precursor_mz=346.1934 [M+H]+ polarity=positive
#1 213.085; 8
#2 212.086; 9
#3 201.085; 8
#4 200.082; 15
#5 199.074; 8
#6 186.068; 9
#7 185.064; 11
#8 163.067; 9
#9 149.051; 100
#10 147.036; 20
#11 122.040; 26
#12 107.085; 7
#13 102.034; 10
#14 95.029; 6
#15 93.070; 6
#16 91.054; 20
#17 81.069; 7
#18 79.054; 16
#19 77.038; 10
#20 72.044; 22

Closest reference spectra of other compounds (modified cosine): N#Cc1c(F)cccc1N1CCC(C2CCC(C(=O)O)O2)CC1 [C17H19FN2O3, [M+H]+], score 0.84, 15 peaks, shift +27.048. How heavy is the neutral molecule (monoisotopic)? 345.1853. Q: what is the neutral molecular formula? C19H24FN3O2. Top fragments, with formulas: 185.064 C12H8FN+; 149.051 C8H6FN2+; 147.036 C8H4FN2+; 122.040 C7H5FN+; 102.034 C7H4N+; 91.054 C7H7+; 79.054 C6H7+; 72.044 C3H6NO+. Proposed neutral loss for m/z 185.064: C7H17N2O2. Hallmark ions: 77.038 = phenyl. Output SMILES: CN(C)C(=O)C1CCC(C2CCN(c3cccc(F)c3C#N)CC2)O1. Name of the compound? (2R,5S)-5-[1-(2-cyano-3-fluorophenyl)piperidin-4-yl]-N,N-dimethyloxolane-2-carboxamide. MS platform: Bruker timsTOF Pro 2. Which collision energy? 60 eV. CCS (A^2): 172.4.
